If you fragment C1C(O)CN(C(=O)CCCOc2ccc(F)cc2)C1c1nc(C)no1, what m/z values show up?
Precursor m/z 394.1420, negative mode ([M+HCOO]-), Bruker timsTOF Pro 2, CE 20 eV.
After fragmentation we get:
strong (>30%): 111.0260 [C6H4FO-] 348.1368 [C17H19FN3O4-]
medium (5-30%): 348.1291 394.1411
CCS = 195.9
